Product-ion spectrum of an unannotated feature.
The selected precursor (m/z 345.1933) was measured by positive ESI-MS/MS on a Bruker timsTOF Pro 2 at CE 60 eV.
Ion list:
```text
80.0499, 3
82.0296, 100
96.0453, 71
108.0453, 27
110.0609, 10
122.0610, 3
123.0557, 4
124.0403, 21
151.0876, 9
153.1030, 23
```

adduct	[M+H]+
formula	C18H24N4O3
smiles	Cc1noc(C)c1C(=O)N1CCC(Oc2ccnc(CN(C)C)c2)C1
